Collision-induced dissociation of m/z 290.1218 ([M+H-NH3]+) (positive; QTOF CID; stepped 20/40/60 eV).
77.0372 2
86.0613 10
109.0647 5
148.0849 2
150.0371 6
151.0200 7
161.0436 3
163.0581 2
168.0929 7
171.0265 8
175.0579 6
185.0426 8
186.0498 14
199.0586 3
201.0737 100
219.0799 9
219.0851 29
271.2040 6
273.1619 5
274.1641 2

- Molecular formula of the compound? C16H22N2O2S
- Determine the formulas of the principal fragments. 219.0851 C13H15OS+; 201.0737 C13H13S+; 186.0498 C12H10S+
- Rings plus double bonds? 7
- Key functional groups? amide, thioether, benzene ring
- Structure, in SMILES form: Cc1ccc(SC2CCCC2)c(C(=O)NC(C)C(N)=O)c1
